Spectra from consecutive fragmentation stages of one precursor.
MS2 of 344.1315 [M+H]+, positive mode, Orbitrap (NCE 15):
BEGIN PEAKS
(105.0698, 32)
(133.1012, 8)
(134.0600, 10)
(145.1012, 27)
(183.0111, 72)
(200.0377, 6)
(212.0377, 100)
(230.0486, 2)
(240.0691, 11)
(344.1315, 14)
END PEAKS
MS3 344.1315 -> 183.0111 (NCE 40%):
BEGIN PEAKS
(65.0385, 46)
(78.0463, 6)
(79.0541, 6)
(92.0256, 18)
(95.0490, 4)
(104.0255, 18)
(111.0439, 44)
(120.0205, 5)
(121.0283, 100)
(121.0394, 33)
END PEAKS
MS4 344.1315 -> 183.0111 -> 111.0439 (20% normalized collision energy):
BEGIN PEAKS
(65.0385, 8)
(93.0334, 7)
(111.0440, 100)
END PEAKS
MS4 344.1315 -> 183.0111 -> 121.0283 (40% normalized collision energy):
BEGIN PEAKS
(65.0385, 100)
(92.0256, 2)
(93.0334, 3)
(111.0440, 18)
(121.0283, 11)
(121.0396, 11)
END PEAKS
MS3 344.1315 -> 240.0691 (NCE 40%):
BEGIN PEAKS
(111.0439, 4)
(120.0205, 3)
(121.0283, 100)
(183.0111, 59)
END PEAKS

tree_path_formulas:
C19H22NO3S+ -(C11H15N)-> C8H7O3S+ -(CH2OS)-> C7H5O2+
C19H22NO3S+ -(C8H8)-> C11H14NO3S+
{"formula": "C19H21NO3S", "smiles": "CC1(C)CN(C(=O)c2ccc(S(C)(=O)=O)cc2)C1c1ccccc1"}
